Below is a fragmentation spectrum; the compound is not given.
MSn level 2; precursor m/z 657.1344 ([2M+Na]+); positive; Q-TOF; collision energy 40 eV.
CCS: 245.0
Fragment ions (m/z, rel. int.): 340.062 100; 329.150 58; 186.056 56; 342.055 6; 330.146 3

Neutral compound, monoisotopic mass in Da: 317.0722. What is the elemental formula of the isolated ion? C32H30N2NaO8S2+. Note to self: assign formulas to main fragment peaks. 340.062 C16H15NNaO4S+. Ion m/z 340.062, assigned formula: C16H15NNaO4S+. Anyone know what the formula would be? C16H15NO4S. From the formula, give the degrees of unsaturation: 10. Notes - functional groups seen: carboxylic acid, amide, methoxy, benzene ring, thiophene. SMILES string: COc1cc(NC(=O)c2sccc2C2CC2)ccc1C(=O)O.
